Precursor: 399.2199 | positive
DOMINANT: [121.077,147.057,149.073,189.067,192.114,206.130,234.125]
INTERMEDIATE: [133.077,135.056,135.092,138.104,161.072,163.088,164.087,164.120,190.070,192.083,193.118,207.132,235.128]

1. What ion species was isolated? [M+H]+
2. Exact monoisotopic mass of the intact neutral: 398.2118
3. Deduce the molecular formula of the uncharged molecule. C22H27FN4O2
4. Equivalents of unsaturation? 11
5. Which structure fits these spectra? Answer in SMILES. CCN1C(=O)CCC(C(=O)N2CCc3cc(F)cc(C)c3C2)C1c1cnn(C)c1
6. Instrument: Bruker timsTOF Pro 2
7. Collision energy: 40 eV
8. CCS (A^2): 197.7
